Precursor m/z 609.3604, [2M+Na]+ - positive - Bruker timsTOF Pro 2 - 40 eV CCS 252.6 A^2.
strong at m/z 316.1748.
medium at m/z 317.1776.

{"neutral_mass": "293.1852", "formula": "C14H23N5O2", "precursor_ion": "C28H46N10NaO4+", "fragments": "316.1748 C14H23N5NaO2+"}
